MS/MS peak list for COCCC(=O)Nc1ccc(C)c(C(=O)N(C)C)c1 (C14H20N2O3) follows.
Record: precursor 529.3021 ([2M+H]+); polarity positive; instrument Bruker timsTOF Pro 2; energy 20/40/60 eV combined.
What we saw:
- intense (over 30%): 179.1182 [C10H15N2O+] / 220.0974 [C12H14NO3+] / 265.1550 [C14H21N2O3+]
- moderate (5 to 30%): 72.0450 [C3H6NO+]
- faint (up to 5%): 134.0612 [C8H8NO+] / 192.1021 [C11H14NO2+]
Collision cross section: 220.5
